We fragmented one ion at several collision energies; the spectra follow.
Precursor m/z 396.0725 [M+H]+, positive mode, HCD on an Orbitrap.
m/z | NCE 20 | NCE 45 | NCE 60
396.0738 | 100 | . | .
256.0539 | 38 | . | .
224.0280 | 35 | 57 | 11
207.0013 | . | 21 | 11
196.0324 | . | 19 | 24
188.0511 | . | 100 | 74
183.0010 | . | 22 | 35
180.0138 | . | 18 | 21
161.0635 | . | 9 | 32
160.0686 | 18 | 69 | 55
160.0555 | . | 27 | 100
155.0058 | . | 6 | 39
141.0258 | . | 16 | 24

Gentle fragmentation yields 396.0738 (C18H14ClF3N3O2+) as the main ion, while stronger fragmentation makes 160.0555 (C10H7FN+) the main ion.
fragments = 256.0539 C12H12ClFNO2+; 207.0013 C11H5ClFO+; 196.0324 C10H8ClFN+; 188.0511 C11H7FNO+; 161.0635 C10H8FN+; 160.0555 C10H7FN+; 141.0258 C6H3F2N2+
formula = C18H13ClF3N3O2
smiles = COC(=O)C1=C(C)NC(c2ncc(F)cc2F)=NC1c1ccc(F)cc1Cl
name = Bay 41-4109 racemate
